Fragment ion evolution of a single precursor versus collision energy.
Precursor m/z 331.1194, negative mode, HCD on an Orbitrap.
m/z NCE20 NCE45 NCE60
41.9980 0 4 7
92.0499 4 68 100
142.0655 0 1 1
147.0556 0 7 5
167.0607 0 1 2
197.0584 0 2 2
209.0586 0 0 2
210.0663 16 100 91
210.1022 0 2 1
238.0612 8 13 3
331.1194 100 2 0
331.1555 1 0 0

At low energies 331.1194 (C19H15N4O2-) dominates the spectrum; 92.0499 (C6H6N-) does so at high energies.
ADDUCT: [M-H]-
FRAGMENTS: 238.0612 C13H8N3O2-; 210.0663 C12H8N3O-; 92.0499 C6H6N-
FORMULA: C19H16N4O2
SMILES: Cc1ccc2ncc3c(=O)n(CC(=O)Nc4ccccc4)[nH]c3c2c1
NAME: 2-{8-METHYL-3-OXO-2H,3H,5H-PYRAZOLO[4,3-C]QUINOLIN-2-YL}-N-PHENYLACETAMIDE
